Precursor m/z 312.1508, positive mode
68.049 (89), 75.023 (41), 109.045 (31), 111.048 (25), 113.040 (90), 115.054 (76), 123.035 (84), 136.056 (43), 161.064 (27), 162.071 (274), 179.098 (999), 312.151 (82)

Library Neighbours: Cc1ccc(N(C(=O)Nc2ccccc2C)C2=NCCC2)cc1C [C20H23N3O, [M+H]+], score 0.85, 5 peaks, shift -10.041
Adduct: [M+H]+
Neutral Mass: 311.1434
Candidate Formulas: C18H18FN3O (+0.4 ppm), C11H26N3O3PS (+0.9 ppm), C16H23FNO2P (-4.9 ppm); 14 CHNOPSFCl formulas within 5 ppm
Formula: C18H18FN3O
Fragments: 179.098 C10H12FN2+; 162.071 C10H9FN+; 123.035 C6H4FN2+; 75.023 C6H3+; 68.049 C4H6N+
Diagnostic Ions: 109.045 = fluorobenzyl
Smiles: Cc1cccc(NC(=O)N(C2=NCCC2)c2cccc(F)c2)c1
Instrument: Orbitrap ID-X, MSn scans merged into one pseudo-MS2
Collision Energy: stepped or merged NCE 20/30/40/60
